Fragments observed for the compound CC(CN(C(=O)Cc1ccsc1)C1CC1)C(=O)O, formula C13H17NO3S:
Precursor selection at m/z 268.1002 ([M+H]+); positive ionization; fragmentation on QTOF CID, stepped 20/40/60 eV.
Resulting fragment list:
{268.1004=2 | 250.0898=24 | 194.0638=11 | 144.1025=55 | 126.0920=39 | 125.0056=2 | 99.0065=6 | 98.0968=5 | 97.0113=100 | 70.0654=36 | 69.0339=3}
Ion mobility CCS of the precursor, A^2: 156.3
